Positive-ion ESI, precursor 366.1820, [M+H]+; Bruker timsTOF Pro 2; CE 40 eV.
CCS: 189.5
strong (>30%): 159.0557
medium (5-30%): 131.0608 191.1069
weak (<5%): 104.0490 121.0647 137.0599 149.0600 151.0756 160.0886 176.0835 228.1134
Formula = C21H23N3O3
Fragments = 191.1069 C12H15O2+, 159.0557 C9H7N2O+, 131.0608 C8H7N2+
Groups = amide; methoxy; benzene ring; pyridine; pyrrolidine; imidazole
Smiles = COc1ccc(C2CCCN2C(=O)c2cn3ccc(C)cc3n2)c(OC)c1
